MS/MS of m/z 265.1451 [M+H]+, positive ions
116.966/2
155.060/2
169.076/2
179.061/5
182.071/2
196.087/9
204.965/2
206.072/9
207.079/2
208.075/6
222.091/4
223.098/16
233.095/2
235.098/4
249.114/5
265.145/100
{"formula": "C16H16N4", "fragments": "249.114 C15H13N4+, 223.098 C13H11N4+, 208.075 C12H8N4+, 206.072 C13H8N3+, 196.087 C12H10N3+", "rdbe": "11", "class": "Bipyridines and oligopyridines", "smiles": "CC1CCc2nc(N)c(C#N)c(-c3cccnc3)c2C1", "instrument": "Orbitrap ID-X", "collision_energy": "NCE 20/60 merged"}
